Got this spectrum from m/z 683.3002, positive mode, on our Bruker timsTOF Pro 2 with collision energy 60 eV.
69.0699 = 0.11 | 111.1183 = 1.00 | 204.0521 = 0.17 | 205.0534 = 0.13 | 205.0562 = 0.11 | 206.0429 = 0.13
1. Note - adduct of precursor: [2M+H]+
2. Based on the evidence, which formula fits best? C17H24FNO3S
3. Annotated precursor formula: C34H49F2N2O6S2+
4. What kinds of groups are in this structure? amide, sulfone, benzene ring, aryl fluoride
5. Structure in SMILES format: CC1(C)CCC(C(=O)NCCS(=O)(=O)c2ccc(F)cc2)CC1
